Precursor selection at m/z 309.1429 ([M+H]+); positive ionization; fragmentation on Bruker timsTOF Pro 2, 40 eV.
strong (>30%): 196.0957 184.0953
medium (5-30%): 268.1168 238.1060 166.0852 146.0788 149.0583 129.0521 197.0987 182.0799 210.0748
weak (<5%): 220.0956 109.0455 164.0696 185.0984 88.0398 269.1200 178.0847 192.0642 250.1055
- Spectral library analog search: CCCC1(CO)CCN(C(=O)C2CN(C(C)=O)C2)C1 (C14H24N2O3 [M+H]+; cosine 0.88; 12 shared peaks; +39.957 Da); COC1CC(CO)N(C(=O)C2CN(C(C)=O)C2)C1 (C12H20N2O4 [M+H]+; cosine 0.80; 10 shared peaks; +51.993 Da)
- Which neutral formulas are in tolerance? C15H23ClF2O2 (+0.5 ppm), C13H19F3N2O3 (+2.7 ppm), C21H18F2 (-6.6 ppm), C16H24N2S2 (-8.0 ppm), C16H16N6O (-9.5 ppm); 32 CHNOPSFCl formulas within 10 ppm
- Chemical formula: C13H19F3N2O3
- Annotate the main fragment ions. 238.1060 C10H15F3NO2+, 196.0957 C10H14NO3+, 184.0953 C7H13F3NO+, 166.0852 C9H12NO2+, 146.0788 C7H10F2N+
- Contained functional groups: amide; alcohol; trifluoromethyl
- Inferred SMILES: CC(=O)N1CC(C(=O)N2CCCC(O)(C(F)(F)F)CC2)C1
